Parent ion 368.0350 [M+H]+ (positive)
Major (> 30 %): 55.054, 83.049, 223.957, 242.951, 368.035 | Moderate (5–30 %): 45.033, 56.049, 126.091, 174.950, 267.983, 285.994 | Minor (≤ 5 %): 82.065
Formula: C13H14BrN5O3
Smiles: O=C(c1nc2ncc(Br)cn2n1)N1CCOCC12CCOC2
Instrument: Orbitrap ID-X
Collision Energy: merged NCE 20/45/60
